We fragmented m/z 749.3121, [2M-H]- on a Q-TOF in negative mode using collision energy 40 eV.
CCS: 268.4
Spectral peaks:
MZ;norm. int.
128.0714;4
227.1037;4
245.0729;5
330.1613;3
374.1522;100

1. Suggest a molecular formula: C19H22FN3O4
2. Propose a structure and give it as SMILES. CC(=O)NC(Cc1c[nH]c2cc(F)ccc12)C(=O)N1CCCC(C(=O)O)C1
3. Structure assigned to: 1-[2-acetamido-3-(6-fluoro-1H-indol-3-yl)propanoyl]piperidine-3-carboxylic acid
